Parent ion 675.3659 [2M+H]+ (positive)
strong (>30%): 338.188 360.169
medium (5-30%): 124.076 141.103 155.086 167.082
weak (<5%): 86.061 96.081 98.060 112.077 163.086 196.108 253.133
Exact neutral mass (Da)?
337.1790
Which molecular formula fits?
C20H23N3O2
Formula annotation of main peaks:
338.188 C20H24N3O2+, 167.082 C8H11N2O2+, 155.086 C12H11+, 141.103 C7H13N2O+, 124.076 C7H10NO+
Functional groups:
lactam, urea, benzene ring
SMILES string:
O=C(NCCc1cccc2ccccc12)N1CC(N2CCCC2=O)C1
Which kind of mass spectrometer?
Bruker timsTOF Pro 2
Collision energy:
20/40/60 eV combined
Collision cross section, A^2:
254.2
